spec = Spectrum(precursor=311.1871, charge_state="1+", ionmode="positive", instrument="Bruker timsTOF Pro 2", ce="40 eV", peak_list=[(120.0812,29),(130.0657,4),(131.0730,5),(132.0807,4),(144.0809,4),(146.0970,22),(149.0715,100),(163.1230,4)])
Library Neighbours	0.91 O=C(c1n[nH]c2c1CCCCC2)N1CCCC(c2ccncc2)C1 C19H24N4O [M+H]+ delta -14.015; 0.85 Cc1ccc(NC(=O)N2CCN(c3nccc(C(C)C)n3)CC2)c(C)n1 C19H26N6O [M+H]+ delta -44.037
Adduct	[M+H]+
Neutral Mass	310.1794
Formula	C18H22N4O
Fragments	163.1230 C10H15N2+; 149.0715 C8H9N2O+; 146.0970 C10H12N+; 144.0809 C10H10N+; 132.0807 C9H10N+; 131.0730 C9H9N+; 130.0657 C9H8N+; 120.0812 C8H10N+
Groups	amide, pyridine, piperidine, pyrazole
Smiles	O=C(c1[nH]nc2c1CCCC2)N1CCCC(c2ccncc2)C1
